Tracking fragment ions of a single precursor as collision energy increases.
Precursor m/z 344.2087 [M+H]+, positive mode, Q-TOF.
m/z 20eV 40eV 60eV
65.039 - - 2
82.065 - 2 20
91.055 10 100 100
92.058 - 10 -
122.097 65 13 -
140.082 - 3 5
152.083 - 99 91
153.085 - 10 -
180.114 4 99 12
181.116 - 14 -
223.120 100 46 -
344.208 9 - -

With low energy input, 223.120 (C10H15N4O2+) is the prominent product ion; with high energy input, 91.055 (C7H7+) is.
Which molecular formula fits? C18H25N5O2
Give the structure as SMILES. CN(Cc1ccccc1)C(=O)NCCCn1nc2n(c1=O)CCCC2
